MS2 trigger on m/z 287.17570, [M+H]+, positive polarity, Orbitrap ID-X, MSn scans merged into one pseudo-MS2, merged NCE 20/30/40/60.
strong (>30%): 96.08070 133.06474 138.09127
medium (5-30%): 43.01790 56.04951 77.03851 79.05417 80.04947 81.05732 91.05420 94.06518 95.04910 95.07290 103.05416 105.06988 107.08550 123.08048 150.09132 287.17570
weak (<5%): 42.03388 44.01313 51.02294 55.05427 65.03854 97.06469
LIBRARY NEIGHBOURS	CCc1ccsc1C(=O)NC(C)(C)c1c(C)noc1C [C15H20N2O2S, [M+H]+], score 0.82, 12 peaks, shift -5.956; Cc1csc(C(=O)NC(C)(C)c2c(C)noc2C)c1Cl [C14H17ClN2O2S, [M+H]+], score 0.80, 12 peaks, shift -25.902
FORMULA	C17H22N2O2
DIAGNOSTIC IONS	77.03851 = phenyl
SMILES	c1(C)cc(C)ccc1C(=O)NC(CC)c1c(C)noc1C
